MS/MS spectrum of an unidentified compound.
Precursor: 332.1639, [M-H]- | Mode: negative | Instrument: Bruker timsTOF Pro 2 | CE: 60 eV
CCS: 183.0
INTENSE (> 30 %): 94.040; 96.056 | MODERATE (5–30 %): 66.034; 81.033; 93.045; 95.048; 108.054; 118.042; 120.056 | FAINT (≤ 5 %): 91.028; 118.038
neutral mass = 333.1713
precursor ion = C15H19FN7O-
fragments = 120.056 C6H6N3-; 96.056 C4H6N3-; 94.040 C4H4N3-; 93.045 C5H5N2-; 81.033 C5H5O-
formula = C15H20FN7O
smiles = CN(CC1CC(F)CN1c1cccnn1)C(=O)Nc1ccnn1C
